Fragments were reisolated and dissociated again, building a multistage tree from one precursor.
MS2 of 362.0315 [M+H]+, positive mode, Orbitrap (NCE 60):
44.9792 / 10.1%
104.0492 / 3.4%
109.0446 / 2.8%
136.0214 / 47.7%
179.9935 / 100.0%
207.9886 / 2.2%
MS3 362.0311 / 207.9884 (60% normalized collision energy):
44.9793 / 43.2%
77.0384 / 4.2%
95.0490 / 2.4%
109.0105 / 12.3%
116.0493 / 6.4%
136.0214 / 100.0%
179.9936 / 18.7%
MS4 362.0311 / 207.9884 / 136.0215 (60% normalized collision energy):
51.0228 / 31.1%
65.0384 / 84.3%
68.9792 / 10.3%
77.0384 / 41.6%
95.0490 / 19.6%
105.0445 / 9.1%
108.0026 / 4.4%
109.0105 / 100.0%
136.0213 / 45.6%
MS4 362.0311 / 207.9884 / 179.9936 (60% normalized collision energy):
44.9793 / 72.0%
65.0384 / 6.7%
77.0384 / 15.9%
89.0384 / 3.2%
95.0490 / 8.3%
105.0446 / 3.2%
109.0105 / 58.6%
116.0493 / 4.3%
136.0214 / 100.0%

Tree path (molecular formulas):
C17H13FNO3S2+, minus C8H7FO2 gives C9H6NOS2+, minus C2OS gives C7H6NS+
C17H13FNO3S2+, minus C8H7FO2 gives C9H6NOS2+, minus CO gives C8H6NS2+
formula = C17H12FNO3S2
smiles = O=C(CSc1nc2ccccc2s1)OCC(=O)c1ccc(F)cc1
